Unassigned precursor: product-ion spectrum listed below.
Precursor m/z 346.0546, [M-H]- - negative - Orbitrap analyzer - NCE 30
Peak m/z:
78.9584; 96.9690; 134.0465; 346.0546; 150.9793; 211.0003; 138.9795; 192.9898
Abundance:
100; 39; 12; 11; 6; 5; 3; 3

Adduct [M-H]- -> M = 346.0546 + 1.0073 = 347.0619 Da
Candidates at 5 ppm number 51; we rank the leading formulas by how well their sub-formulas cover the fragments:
C8H16F2N5O4PS -2.9 ppm, 100%
C10H14N5O7P -3.5 ppm, 100%
C8H13F3N5O5P +3.6 ppm, 100%
C10H17ClF2N3O4P +1.6 ppm, 98%
Equal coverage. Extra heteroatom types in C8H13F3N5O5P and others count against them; C10H14N5O7P stands (-3.5 ppm, RDBE 7).
Main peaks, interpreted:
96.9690 H2O4P-, loss of C10H11N5O3; dihydrogen phosphate
78.9584 O3P-, loss of C10H13N5O4; metaphosphate
Bond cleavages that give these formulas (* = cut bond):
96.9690 *OP(=O)(O)O
78.9584 *P(=O)(O)O
Biosynthetic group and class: Carbohydrates; Nucleosides
Found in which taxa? Homo sapiens, Caenorhabditis elegans, among others
Matched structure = 5'-adenylic acid, C10H14N5O7P, O=P(O)(O)OCC1OC(n2cnc3c(N)ncnc32)C(O)C1O
